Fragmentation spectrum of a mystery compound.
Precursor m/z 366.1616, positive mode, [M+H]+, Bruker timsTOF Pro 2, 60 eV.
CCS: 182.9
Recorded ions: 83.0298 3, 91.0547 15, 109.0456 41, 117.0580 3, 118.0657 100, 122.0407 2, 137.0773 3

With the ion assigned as [M+H]+, the free molecule has mass 366.1616 - 1.0073 = 365.1543.
Elemental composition C21H20FN3O2 (+1.0 ppm, RDBE 13), picked from 72 formulas within 10 ppm.
Sub-formulas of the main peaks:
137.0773 C9H10F+, loss of C12H11N3O2
109.0456 C7H6F+, loss of C14H15N3O2; fluorobenzyl
91.0547 C7H7+, loss of C14H14FN3O2; benzyl/tropylium
The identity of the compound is CC(=O)N1c2ccccc2CC1c1nc(C(C)(C)c2cccc(F)c2)no1, formula C21H20FN3O2.
